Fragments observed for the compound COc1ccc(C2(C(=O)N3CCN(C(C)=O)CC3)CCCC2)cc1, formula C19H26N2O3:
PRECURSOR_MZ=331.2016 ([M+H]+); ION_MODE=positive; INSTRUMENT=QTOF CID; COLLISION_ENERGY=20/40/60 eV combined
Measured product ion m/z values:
67.0548 2 C5H7+
77.0392 2 C6H5+
91.0548 4 C7H7+
121.0657 79 C8H9O+
129.1030 6 C6H13N2O+
134.0734 3 C9H10O+
175.1128 100 C12H15O+
CCS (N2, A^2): 180.1
